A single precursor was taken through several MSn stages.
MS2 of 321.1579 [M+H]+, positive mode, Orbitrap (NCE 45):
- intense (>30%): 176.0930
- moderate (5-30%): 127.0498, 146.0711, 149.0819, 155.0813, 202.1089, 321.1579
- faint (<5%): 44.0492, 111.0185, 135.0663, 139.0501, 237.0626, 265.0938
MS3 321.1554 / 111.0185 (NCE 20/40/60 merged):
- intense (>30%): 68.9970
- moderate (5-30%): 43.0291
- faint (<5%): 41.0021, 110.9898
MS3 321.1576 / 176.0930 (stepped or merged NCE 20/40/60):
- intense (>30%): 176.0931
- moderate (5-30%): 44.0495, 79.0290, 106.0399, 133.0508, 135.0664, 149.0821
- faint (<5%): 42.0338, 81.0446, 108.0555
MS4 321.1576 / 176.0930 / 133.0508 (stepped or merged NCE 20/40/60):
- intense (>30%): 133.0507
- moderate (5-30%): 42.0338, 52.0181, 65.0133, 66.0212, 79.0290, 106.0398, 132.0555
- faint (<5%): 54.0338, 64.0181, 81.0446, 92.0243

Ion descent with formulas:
C16H17N8+, minus C8H7N3 gives C8H10N5+, minus C2H5N gives C6H5N4+
FORMULA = C16H16N8
SMILES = Cn1cnc2c(N3CCN(c4cnccc4C#N)CC3)ncnc21
